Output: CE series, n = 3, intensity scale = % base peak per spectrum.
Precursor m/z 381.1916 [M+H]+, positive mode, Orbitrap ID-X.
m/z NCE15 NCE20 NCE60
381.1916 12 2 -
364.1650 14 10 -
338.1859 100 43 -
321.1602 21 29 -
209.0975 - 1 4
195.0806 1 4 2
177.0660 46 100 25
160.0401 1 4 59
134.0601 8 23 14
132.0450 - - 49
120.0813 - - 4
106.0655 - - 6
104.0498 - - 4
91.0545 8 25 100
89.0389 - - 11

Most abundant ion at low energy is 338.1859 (C20H24N3O2+); at high energy it is 91.0545 (C7H7+).
{"fragments": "364.1650 C21H22N3O3+, 338.1859 C20H24N3O2+, 321.1602 C20H21N2O2+, 177.0660 C9H9N2O2+, 160.0401 C9H6NO2+, 134.0601 C8H8NO+, 132.0450 C8H6NO+, 91.0545 C7H7+", "formula": "C21H24N4O3", "smiles": "NC(=O)NCc1ccc(C(=O)NCC2CC(=O)N(Cc3ccccc3)C2)cc1"}
